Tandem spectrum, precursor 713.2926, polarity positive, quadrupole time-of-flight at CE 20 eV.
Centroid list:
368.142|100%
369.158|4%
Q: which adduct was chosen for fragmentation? [2M+Na]+. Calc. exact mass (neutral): 345.1511. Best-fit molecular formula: C18H23N3O2S. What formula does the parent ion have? C36H46N6NaO4S2+.
